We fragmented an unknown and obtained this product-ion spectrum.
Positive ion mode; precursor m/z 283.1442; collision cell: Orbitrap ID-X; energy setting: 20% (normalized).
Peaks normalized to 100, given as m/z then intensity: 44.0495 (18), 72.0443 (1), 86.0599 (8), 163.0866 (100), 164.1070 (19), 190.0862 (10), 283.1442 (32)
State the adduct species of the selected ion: [M+H]+. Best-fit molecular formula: C17H18N2O2. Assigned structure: O=C(Nc1ccccc1)N1CCOCC1c1ccccc1.
